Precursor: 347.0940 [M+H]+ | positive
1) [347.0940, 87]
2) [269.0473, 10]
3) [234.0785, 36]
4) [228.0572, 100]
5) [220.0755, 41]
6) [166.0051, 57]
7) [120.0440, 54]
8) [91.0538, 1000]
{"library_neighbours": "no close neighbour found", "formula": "C21H15ClN2O", "fragments": "234.0785 C15H10N2O+; 220.0755 C15H10NO+; 91.0538 C7H7+", "smiles": "O=c1c2ccccc2nc(Cc2ccccc2)n1-c1ccccc1Cl", "name": "2-benzyl-3-(2-chlorophenyl)-4(3H)-quinazolinone", "instrument": "Orbitrap ID-X", "collision_energy": "NCE 60"}
